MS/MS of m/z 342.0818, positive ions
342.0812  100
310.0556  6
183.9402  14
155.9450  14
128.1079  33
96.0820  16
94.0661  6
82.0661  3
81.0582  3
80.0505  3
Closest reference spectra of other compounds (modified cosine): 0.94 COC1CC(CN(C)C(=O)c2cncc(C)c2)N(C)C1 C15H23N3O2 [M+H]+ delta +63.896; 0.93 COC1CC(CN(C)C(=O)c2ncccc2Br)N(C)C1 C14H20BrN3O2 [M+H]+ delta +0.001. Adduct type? [M+H]+. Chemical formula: C14H20BrN3O2. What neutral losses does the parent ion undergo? CH4O (methanol) to 310.0556. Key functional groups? amide, methoxy, tertiary amine, pyridine, pyrrolidine, aryl bromide. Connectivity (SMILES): COC1CC(CN(C)C(=O)c2cncc(Br)c2)N(C)C1. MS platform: Bruker timsTOF Pro 2. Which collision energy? stepped 20/40/60 eV. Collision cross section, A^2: 170.6.
